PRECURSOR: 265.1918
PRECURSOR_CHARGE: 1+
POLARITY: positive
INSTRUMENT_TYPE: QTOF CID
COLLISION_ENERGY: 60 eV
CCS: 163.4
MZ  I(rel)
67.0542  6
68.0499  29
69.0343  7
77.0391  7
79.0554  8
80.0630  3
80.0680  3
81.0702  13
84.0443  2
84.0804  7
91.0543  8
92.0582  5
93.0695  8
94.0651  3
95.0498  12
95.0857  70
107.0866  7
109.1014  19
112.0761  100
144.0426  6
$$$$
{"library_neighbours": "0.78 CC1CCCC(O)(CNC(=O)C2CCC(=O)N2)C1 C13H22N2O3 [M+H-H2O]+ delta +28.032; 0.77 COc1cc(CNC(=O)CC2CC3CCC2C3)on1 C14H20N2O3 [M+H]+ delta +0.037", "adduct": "[M+H]+", "neutral_mass": "264.1838", "candidate_formulas": "C8H24N8S (+0.2 ppm), C12H25FN2O3 (-1.5 ppm), C15H24N2O2 (+2.8 ppm), C13H29O3P (-3.4 ppm); 8 CHNOPSFCl formulas within 10 ppm", "formula": "C15H24N2O2", "fragments": "112.0761 C6H10NO+, 109.1014 C8H13+, 95.0857 C7H11+, 95.0498 C6H7O+, 93.0695 C7H9+, 81.0702 C6H9+, 79.0554 C6H7+, 68.0499 C4H6N+", "groups": "amide; pyrrolidine", "smiles": "C(N)(=O)CC1CCN(C(=O)CC2CC3CCC2C3)C1"}
